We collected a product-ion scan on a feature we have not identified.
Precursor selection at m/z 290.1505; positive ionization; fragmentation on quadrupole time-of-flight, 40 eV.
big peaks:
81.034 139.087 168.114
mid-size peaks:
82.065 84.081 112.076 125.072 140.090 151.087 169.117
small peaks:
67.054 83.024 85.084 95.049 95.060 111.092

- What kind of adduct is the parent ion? [M+H]+
- Annotate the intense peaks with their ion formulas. 168.114 C8H14N3O+, 139.087 C7H11N2O+, 84.081 C5H10N+, 82.065 C5H8N+, 81.034 C5H5O+
- Which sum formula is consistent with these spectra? C15H19N3O3
- Unsaturation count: 8
- Annotated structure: Cc1noc(C2CCCN(C(=O)CCc3ccco3)C2)n1
